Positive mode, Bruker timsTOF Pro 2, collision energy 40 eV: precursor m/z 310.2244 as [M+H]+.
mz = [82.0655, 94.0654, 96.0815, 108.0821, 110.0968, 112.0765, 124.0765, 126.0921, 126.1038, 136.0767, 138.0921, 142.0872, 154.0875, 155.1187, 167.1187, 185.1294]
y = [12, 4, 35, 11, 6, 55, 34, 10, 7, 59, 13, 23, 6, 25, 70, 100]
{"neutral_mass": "309.2165", "precursor_ion": "C15H28N5O2+", "fragments": "185.1294 C9H17N2O2+, 167.1187 C9H15N2O+, 136.0767 C8H10NO+, 112.0765 C6H10NO+, 96.0815 C6H10N+", "formula": "C15H27N5O2", "rdbe": "5", "groups": "amide, alcohol, tertiary amine, piperidine", "smiles": "CCCn1c(C)nnc1CN1CCCC(O)(CC(=O)NC)C1"}
